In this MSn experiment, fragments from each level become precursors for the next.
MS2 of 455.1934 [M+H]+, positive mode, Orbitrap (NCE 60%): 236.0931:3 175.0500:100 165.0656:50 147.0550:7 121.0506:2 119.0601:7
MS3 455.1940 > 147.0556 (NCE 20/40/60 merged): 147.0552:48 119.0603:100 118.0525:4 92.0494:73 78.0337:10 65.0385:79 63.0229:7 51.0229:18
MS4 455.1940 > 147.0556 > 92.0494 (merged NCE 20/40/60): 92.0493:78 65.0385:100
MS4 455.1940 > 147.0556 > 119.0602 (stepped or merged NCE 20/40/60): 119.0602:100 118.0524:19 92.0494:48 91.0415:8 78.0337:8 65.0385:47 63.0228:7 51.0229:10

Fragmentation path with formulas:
C24H23N8O2+ -(C16H16N6O)-> C8H7N2O+ -(C2HNO)-> C6H6N+
C24H23N8O2+ -(C16H16N6O)-> C8H7N2O+ -(CO)-> C7H7N2+
Formula	C24H22N8O2
Smiles	N1(c2ncnc3[nH]ncc23)CC(CCNC(=O)c2ccc3[nH]c(=O)n(C)c3c2)c2ccccc21
